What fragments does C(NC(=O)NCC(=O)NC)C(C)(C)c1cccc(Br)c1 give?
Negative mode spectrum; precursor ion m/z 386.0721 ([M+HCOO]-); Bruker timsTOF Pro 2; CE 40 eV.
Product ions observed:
mz,intensity
78.9192,15
87.0564,100
113.0354,33
Ion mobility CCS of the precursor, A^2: 185.8
